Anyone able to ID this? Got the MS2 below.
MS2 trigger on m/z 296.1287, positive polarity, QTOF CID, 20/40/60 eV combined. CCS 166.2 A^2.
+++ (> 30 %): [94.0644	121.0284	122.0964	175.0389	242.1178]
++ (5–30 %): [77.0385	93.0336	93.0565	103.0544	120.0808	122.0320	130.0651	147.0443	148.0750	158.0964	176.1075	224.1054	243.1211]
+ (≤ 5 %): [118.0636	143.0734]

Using [M+H-NH3]+, the arithmetic 296.1287 + 16.0193 gives 312.1480 Da for M.
Only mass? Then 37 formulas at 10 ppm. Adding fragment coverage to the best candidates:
C11H20N8OS -0.3 ppm, 94%
C18H20N2O3 +1.9 ppm, 95%
C13H21ClN6O +4.6 ppm, 90%
C12H21N6O2P +5.2 ppm, 94%
C11H17FN8O2 +6.8 ppm, 98%
Candidate C18H20N2O3 preferred (+1.9 ppm, RDBE 10); candidates such as C11H17FN8O2 achieve the same coverage only with more heteroatom kinds.
Consistent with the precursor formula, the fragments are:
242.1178 C15H16NO2+, loss of C3H2O
224.1054 C15H14NO+, loss of C3H4O2
176.1075 C11H14NO+, loss of C7H4O2
175.0389 C10H7O3+, loss of C8H11N
158.0964 C11H12N+, loss of C7H6O3
130.0651 C9H8N+, loss of C9H10O3
122.0964 C8H12N+, loss of C10H6O3
121.0284 C7H5O2+, loss of C11H13NO
94.0644 C6H8N+, loss of C12H10O3
The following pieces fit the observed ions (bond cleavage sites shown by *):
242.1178 *c1ccccc1NC(=O)CCOc1ccccc1*
176.1075 *CCC(=O)Nc1ccccc1CC
175.0389 *C(=O)CCOc1ccccc1C(*)=O
122.0964 *Nc1ccccc1CC
Answer: C18H20N2O3, CCc1ccccc1NC(=O)CCOc1ccccc1C(N)=O
